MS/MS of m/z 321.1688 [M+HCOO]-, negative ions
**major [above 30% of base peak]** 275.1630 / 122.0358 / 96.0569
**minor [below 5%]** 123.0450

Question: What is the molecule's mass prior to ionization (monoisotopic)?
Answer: 276.1699
Question: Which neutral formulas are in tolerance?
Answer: C10H21FN6O2 (-1.5 ppm), C13H20N6O (+2.7 ppm), C13H28N2S2 (+4.4 ppm), C15H29ClS (+9.9 ppm); 13 CHNOPSFCl formulas within 10 ppm
Question: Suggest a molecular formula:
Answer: C13H20N6O
Question: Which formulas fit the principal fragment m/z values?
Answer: 275.1630 C13H19N6O-, 122.0358 C5H4N3O-, 96.0569 C4H6N3-
Question: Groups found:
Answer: urea, pyrazole
Question: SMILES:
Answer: c1nn(C(C)CC)c(C)c1NC(=O)Nc1cc(C)n[nH]1
Question: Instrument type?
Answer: Bruker timsTOF Pro 2
Question: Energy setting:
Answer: 20 eV
Question: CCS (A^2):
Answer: 182.0
